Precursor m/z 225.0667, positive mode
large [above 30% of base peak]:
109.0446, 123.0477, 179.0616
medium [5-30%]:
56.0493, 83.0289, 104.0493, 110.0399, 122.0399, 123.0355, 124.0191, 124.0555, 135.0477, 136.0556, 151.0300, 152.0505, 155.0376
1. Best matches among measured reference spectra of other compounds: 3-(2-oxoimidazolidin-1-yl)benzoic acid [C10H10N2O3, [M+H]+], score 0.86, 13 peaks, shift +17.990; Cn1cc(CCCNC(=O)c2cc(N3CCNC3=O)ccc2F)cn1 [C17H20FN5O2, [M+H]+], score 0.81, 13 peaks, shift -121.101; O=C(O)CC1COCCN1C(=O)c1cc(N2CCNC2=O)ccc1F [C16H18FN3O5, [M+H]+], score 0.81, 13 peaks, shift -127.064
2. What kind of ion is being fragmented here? [M+H]+
3. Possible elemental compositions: C8H11F3N2S (-0.4 ppm), C7H14Cl2N4 (-0.6 ppm), C10H9FN2O3 (-1.3 ppm), C5H10ClFN6O (+2.5 ppm), C11H13O3P (-3.6 ppm); 8 CHNOPSFCl formulas within 5 ppm
4. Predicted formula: C10H9FN2O3
5. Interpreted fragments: 179.0616 C9H8FN2O+; 136.0556 C8H7FN+; 124.0191 C6H3FNO+; 123.0477 C7H6FN+; 109.0446 C7H6F+
6. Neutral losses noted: CH2O2 (formic acid (or H2O + CO)) to 179.0616
7. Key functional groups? carboxylic acid, urea, benzene ring, aryl fluoride
8. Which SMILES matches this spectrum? O=C(O)c1cc(N2CCNC2=O)ccc1F
9. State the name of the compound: 2-fluoro-5-(2-oxoimidazolidin-1-yl)benzoic acid
10. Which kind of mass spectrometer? Orbitrap ID-X
11. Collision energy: NCE 60
